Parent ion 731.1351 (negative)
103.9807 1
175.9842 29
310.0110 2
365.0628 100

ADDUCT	[2M-H]-
FORMULA	C16H18N2O4S2
FRAGMENTS	175.9842 C5H6NO2S2-
RDBE	9
SMILES	Cc1cc(S(N)(=O)=O)sc1C(=O)Nc1ccc(OCC2CC2)cc1
INSTRUMENT	Bruker timsTOF Pro 2
COLLISION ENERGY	40 eV
CCS	267.3
